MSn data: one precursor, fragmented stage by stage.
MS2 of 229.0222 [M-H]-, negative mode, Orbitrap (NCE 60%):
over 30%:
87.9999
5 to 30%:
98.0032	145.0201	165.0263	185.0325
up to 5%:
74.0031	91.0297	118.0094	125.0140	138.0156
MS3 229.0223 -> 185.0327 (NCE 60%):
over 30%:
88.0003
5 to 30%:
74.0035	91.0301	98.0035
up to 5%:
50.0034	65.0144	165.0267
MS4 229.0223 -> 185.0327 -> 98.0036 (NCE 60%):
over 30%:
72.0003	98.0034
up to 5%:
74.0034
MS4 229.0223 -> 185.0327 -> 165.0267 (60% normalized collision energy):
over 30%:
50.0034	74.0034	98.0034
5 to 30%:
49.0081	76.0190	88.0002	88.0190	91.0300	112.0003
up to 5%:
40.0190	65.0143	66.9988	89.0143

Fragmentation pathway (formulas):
C9H4F3N2O2- -(CO2)-> C8H4F3N2- -(CH4F3N)-> C7N-
C9H4F3N2O2- -(CO2)-> C8H4F3N2- -(FH)-> C8H3F2N2-
formula	C9H5F3N2O2
smiles	O=C(O)c1ccc2nc(C(F)(F)F)cn2c1
name	2-(trifluoromethyl)imidazo[1,2-a]pyridine-6-carboxylic acid
